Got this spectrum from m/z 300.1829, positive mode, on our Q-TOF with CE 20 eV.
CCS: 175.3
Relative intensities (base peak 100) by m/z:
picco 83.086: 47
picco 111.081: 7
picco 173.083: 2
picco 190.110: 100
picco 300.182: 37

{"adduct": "[M+H]+", "neutral_mass": "299.1746", "formula": "C16H21N5O", "name": "3-[(1-cyclohexanecarbonylpyrrolidin-3-yl)amino]pyrazine-2-carbonitrile", "smiles": "N#Cc1nccnc1NC1CCN(C(=O)C2CCCCC2)C1"}
